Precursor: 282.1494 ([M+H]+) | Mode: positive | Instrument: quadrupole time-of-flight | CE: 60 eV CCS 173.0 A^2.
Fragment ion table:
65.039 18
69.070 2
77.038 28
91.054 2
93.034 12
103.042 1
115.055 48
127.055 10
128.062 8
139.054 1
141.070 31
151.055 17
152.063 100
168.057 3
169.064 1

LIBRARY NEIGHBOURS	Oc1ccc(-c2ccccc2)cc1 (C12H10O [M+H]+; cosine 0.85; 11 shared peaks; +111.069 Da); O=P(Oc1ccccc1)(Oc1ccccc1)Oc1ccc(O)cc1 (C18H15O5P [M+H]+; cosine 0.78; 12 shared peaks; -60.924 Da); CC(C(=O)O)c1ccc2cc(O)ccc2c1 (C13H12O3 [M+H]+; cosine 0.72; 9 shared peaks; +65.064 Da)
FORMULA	C18H19NO2
SMILES	O=C(NC1CCCC1)c1cccc(Oc2ccccc2)c1
NAME	N-cyclopentyl-3-phenoxybenzamide
